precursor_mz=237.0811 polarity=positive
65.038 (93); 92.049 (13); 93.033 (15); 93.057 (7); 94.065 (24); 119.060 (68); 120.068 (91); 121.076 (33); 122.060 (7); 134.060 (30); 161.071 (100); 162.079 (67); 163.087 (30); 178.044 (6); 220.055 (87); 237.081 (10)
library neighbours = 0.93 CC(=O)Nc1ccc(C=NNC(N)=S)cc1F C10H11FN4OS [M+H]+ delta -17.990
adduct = [M+H]+
neutral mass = 236.0732
formula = C10H12N4OS
fragments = 220.055 C10H10N3OS+, 162.079 C9H10N2O+, 161.071 C9H9N2O+, 120.068 C7H8N2+, 119.060 C7H7N2+
name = Thiacetazone
smiles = CC(=O)Nc1ccc(C=NNC(N)=S)cc1
instrument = Orbitrap ID-X
collision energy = NCE 20/30/60 merged
